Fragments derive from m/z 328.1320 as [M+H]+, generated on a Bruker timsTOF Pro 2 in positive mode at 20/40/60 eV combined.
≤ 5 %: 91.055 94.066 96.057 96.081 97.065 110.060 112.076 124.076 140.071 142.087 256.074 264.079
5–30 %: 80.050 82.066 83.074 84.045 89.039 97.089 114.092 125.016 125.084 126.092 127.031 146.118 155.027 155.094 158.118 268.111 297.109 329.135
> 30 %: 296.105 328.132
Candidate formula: C16H22ClNO4. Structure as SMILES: COCC1CC(OC)CN1C(=O)COc1ccc(Cl)c(C)c1.
